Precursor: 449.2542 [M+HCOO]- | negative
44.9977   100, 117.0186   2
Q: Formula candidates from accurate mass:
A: C14H34F2N6O5 (+0.3 ppm), C24H36O5 (-0.7 ppm), C19H36F4O4 (+2.5 ppm), C21H37FO6 (-3.5 ppm), C25H32N4O (-4.0 ppm); 18 CHNOPSFCl formulas within 5 ppm
Q: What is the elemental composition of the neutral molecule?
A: C24H36O5
Q: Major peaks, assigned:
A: 44.9977 CHO2-
Q: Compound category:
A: Delta valerolactones
Q: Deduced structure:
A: CCC(C)C(=O)OC1CC(C)C=C2C=CC(C)C(CCC3CC(O)CC(=O)O3)C21
Q: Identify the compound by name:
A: lovastatin
Q: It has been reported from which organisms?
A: Aspergillus terreus, Monascus ruber and 3 more
Q: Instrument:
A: Orbitrap ID-X
Q: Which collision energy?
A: 20% (normalized)
